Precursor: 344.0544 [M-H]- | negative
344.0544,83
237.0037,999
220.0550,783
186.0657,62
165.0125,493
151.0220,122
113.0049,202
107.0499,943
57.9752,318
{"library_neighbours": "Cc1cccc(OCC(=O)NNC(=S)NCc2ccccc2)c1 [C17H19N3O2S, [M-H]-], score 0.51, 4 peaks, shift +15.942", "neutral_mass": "345.0606", "formula": "C16H15N3O2S2", "fragments": "220.0550 C10H10N3OS-; 113.0049 C3H3N3S-; 107.0499 C7H7O-", "rdbe": "11", "name": "N-{5-[(4-methylphenoxy)methyl]-1,3,4-thiadiazol-2-yl}-2-(2-thienyl)acetamide", "smiles": "Cc1ccc(OCc2nnc(NC(=O)Cc3cccs3)s2)cc1", "instrument": "Orbitrap ID-X", "collision_energy": "NCE 30"}
